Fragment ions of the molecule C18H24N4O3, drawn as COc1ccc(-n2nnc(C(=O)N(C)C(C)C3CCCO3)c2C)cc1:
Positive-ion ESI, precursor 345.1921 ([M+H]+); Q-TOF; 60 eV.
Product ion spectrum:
188.0709 (17), 175.0872 (22), 173.0479 (51), 160.0737 (36), 147.0685 (91, C7H7N4+), 145.0529 (100, C7H5N4+), 144.0814 (14), 132.0761 (14), 130.0658 (14), 117.0577 (93), 90.0466 (19, C7H6+), 77.0386 (27, C6H5+)
Ion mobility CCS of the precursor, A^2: 185.4
